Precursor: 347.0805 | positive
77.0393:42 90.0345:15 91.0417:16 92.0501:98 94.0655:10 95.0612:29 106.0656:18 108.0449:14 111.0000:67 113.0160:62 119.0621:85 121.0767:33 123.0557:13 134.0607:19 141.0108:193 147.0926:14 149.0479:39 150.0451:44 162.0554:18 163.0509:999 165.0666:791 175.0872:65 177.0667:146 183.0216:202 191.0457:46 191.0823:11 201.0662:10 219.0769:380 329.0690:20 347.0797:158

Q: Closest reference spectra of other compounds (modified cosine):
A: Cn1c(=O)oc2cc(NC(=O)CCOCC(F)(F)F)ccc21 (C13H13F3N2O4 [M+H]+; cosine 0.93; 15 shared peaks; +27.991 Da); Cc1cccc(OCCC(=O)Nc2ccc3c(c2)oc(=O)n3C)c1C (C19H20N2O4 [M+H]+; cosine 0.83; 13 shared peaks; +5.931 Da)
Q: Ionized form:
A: [M+H]+
Q: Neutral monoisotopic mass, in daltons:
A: 346.0720
Q: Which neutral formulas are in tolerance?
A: C20H14ClF3 (-1.1 ppm), C16H20Cl2O4 (-1.9 ppm), C15H11F5N2O2 (-2.4 ppm), C17H15ClN2O4 (+3.4 ppm), C11H13F2N6O3P (-6.5 ppm); 112 CHNOPSFCl formulas within 10 ppm
Q: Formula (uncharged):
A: C17H15ClN2O4
Q: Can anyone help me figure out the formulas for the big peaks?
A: 219.0769 C11H11N2O3+, 183.0216 C9H8ClO2+, 165.0666 C8H9N2O2+, 163.0509 C8H7N2O2+, 141.0108 C7H6ClO+
Q: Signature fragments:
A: 77.0393 = phenyl
Q: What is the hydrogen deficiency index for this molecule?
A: 11
Q: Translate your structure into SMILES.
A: Cn1c(=O)oc2cc(NC(=O)CCOc3ccccc3Cl)ccc21
Q: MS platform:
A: Bruker timsTOF Pro 2
Q: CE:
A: stepped 20/40/60 eV
